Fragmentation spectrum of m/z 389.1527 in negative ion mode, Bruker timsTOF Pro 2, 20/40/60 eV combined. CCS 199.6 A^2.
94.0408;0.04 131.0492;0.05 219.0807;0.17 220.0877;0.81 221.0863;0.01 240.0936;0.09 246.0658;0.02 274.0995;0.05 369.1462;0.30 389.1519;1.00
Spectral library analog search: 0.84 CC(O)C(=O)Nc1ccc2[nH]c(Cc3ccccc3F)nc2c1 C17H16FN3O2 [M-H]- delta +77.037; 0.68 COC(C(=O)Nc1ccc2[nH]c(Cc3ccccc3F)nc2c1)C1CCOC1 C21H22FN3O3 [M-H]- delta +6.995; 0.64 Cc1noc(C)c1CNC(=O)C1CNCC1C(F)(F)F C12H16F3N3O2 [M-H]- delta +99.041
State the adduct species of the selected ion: [M-H]-
Formulas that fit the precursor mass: C11H25F3N8S2 (+1.0 ppm), C21H19FN6O (-1.2 ppm), C16H32Cl2O6 (+6.1 ppm), C13H23F5N6S (-6.5 ppm), C10H27FN8O3S2 (-8.2 ppm); 121 CHNOPSFCl formulas within 10 ppm
Candidate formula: C21H19FN6O
Top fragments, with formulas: 369.1462 C21H17N6O-; 274.0995 C17H12N3O-; 240.0936 C14H11FN3-; 220.0877 C14H10N3-; 94.0408 C4H4N3-
Identify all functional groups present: amide; benzene ring; imidazole; pyrimidine; aryl fluoride
Propose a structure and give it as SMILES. O=C(CCNc1ncccn1)Nc1ccc2[nH]c(Cc3ccccc3F)nc2c1
